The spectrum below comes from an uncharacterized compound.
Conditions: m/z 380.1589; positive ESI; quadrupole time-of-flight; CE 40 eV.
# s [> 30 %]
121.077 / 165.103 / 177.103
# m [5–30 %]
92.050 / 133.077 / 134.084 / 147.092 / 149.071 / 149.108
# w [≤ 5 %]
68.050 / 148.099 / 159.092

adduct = [M+H]+
precursor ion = C19H21F3N3O2+
fragments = 165.103 C9H13N2O+; 159.092 C10H11N2+; 149.108 C9H13N2+; 149.071 C8H9N2O+; 147.092 C9H11N2+; 134.084 C8H10N2+; 121.077 C7H9N2+; 92.050 C6H6N+
formula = C19H20F3N3O2
rdbe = 10
groups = amide; aniline nitrogen; benzene ring; pyridine; morpholine; trifluoromethyl
smiles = O=C(Cc1cccc(C(F)(F)F)c1)NCc1cccnc1N1CCOCC1
